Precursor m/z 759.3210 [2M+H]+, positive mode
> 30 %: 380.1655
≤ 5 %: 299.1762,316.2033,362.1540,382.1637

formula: C18H25N3O4S
smiles: CC1(C)CN(C(=O)c2ccc(S(N)(=O)=O)nc2)CC2(CC3CCC2C3)O1
instrument: Bruker timsTOF Pro 2
collision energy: 20/40/60 eV combined
ccs: 274.0
